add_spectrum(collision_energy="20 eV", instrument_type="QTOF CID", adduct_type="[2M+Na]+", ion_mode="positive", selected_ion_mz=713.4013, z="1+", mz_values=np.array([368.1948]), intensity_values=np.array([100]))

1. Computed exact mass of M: 345.2052
2. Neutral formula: C19H27N3O3
3. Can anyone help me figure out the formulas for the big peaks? 368.1948 C19H27N3NaO3+
